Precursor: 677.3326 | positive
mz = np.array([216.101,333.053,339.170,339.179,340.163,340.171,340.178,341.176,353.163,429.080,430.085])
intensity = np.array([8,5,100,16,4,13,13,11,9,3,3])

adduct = [2M+H]+
formula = C20H22N2O3
groups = amide, phenol, benzene ring
smiles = CC(=O)N1CC(CCC(=O)Nc2cc(C)ccc2O)c2ccccc21
instrument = Bruker timsTOF Pro 2
collision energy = 20 eV
ccs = 238.2
